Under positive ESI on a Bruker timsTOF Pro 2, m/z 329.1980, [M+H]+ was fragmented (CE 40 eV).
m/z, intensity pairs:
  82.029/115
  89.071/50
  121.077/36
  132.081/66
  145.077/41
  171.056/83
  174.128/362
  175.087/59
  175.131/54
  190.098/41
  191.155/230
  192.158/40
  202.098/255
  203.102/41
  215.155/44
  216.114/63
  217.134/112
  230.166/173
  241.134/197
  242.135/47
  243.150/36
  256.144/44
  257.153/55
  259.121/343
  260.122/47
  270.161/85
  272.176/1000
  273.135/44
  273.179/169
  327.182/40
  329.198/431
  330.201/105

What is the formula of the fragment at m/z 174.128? C12H16N+. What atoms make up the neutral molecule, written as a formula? C18H24N4O2. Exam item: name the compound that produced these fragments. 1,3-dimethyl-6-{[3-(4-methylpiperidin-1-yl)phenyl]amino}-1,2,3,4-tetrahydropyrimidine-2,4-dione. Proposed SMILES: c1(Nc2cc(=O)n(C)c(=O)n2C)cccc(N2CCC(C)CC2)c1.
